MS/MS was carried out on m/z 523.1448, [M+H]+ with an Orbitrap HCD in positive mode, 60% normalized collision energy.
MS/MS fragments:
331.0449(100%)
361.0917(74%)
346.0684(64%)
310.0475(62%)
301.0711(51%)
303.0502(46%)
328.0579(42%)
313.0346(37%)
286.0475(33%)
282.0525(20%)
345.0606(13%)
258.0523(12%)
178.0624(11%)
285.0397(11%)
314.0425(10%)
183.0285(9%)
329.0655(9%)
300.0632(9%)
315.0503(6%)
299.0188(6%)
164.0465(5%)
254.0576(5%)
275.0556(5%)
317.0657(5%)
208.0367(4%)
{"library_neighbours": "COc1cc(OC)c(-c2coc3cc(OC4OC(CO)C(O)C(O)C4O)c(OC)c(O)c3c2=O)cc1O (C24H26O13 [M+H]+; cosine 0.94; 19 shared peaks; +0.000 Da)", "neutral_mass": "522.1373", "formula": "C24H26O13", "precursor_ion": "C24H27O13+", "class": "Isoflavonoids", "np_class": "Shikimates and Phenylpropanoids / Isoflavonoids / Isoflavones", "smiles": "COc1cc(-c2coc3cc(OC4OC(CO)C(O)C(O)C4O)c(OC)c(O)c3c2=O)cc(O)c1OC", "name": "Iridin"}
